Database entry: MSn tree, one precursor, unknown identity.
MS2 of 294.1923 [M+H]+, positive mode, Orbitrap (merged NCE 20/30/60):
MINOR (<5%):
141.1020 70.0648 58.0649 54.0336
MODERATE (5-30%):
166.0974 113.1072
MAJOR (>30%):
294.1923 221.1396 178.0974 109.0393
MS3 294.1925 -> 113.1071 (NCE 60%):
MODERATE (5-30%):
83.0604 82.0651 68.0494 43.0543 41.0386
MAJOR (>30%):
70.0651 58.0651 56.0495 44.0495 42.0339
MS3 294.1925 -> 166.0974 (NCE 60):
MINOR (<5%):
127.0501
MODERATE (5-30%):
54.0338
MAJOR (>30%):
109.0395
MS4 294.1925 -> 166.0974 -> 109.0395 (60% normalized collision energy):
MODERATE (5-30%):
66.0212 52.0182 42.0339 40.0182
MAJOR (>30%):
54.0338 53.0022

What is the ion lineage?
C14H24N5O2+ -(C8H11N3O2)-> C6H13N2+
C14H24N5O2+ -(C6H12N2O)-> C8H12N3O+ -(C3H7N)-> C5H5N2O+
formula	C14H23N5O2
smiles	CCNC(=O)CN1CCCN(C(=O)c2ccnn2C)CC1
